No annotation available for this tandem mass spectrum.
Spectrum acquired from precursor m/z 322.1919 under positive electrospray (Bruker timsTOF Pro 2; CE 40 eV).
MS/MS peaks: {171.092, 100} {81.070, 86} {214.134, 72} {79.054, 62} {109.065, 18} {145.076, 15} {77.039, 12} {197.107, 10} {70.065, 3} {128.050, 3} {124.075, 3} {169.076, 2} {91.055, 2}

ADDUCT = [M+H]+
NEUTRAL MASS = 321.1841
PRECURSOR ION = C20H24N3O+
FRAGMENTS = 214.134 C13H16N3+; 171.092 C11H11N2+; 109.065 C7H9O+; 81.070 C6H9+; 79.054 C6H7+
DIAGNOSTIC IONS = 77.039 = phenyl
FORMULA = C20H23N3O
RDBE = 11
GROUPS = amide; aniline nitrogen; benzene ring; pyridine; piperazine
SMILES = C1CCC12CC2C(=O)N1CCN(c2ccc3ccccc3n2)CC1
